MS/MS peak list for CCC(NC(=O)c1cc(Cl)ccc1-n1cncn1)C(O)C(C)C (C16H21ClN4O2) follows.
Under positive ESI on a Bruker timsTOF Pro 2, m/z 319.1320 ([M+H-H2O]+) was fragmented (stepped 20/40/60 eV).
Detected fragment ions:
319.1327:30[C16H20ClN4O+] 223.0392:11[C9H8ClN4O+] 206.0118:100[C9H5ClN3O+] 179.0018:7 123.9955:41[C6H3ClN+] 97.1015:19[C7H13+]
Ion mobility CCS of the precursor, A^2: 172.1
